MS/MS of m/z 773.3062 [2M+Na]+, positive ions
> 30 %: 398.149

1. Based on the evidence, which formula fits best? C22H21N3O3
2. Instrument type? Bruker timsTOF Pro 2
3. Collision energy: 20 eV
4. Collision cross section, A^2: 265.1
